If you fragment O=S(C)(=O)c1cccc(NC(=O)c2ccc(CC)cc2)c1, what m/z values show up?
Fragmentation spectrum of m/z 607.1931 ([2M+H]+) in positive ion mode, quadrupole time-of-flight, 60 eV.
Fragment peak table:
133.066:100 105.071:16 198.021:16 140.070:10 170.025:9 134.080:8 77.037:8 79.054:6
